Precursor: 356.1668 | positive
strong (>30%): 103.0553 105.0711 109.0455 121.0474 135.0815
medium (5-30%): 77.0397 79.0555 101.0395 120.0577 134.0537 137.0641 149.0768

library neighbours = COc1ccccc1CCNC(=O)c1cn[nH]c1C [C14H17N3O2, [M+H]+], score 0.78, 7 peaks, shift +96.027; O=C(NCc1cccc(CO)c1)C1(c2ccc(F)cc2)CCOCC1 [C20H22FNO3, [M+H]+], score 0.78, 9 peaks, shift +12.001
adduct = [M+H]+
neutral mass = 355.1584
formula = C21H22FNO3
name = N-{[1-(4-fluorophenyl)cyclopropyl]methyl}-6-methoxy-3,4-dihydro-2H-1-benzopyran-3-carboxamide
smiles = COc1ccc2c(c1)CC(C(=O)NCC1(c3ccc(F)cc3)CC1)CO2
instrument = Bruker timsTOF Pro 2
collision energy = 60 eV
ccs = 181.7
